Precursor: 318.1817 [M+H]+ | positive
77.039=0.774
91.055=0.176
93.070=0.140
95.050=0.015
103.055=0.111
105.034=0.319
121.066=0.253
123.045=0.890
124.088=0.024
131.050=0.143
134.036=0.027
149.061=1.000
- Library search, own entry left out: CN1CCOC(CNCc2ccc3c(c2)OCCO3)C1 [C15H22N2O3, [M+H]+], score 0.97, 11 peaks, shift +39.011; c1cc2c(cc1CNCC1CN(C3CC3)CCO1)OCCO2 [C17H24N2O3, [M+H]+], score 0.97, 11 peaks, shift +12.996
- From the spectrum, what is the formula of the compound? C17H23N3O3
- Peak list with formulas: 149.061 C9H9O2+, 123.045 C7H7O2+, 77.039 C6H5+
- What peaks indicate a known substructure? 91.055 = benzyl/tropylium; 77.039 = phenyl
- Write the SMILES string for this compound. C(COC)n1nc(C)c(NCc2ccc3c(c2)OCCO3)c1C
- MS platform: Bruker timsTOF Pro 2
- CE: 60 eV
- Collision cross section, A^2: 176.0
